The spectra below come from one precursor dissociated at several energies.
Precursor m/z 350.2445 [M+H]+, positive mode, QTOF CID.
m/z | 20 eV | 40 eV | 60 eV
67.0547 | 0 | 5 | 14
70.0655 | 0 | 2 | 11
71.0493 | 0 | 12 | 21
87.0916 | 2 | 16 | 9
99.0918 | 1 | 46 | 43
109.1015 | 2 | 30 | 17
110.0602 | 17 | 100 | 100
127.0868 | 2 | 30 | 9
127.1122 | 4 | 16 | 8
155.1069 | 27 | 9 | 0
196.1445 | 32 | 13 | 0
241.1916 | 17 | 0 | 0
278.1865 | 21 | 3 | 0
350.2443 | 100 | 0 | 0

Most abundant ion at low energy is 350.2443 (C19H32N3O3+); at high energy it is 110.0602 (C6H8NO+).
Label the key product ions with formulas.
278.1865 C15H24N3O2+; 241.1916 C13H25N2O2+; 196.1445 C10H18N3O+; 155.1069 C9H15O2+; 127.1122 C8H15O+; 127.0868 C6H11N2O+; 110.0602 C6H8NO+; 109.1015 C8H13+
From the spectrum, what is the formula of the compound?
C19H31N3O3
Structure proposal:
O=C(C1CCCOC1C(C)C)N1CCN(Cc2nc(C)c(C)o2)CC1
